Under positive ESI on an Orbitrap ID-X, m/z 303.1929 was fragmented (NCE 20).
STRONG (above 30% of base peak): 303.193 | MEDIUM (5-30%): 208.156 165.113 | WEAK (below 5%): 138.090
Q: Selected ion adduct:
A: [M+H]+
Q: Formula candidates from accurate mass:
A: C15H22N6O (+0.4 ppm), C7H24ClFN10 (-0.6 ppm), C20H24F2 (+3.4 ppm), C12H23FN6O2 (-3.4 ppm); 9 CHNOPSFCl formulas within 5 ppm
Q: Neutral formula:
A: C15H22N6O
Q: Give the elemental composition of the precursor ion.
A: C15H23N6O+
Q: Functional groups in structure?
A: tertiary amine; piperazine
Q: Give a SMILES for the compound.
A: Cc1oncc1CN1CCN(c2ccc(N(C)C)nn2)CC1
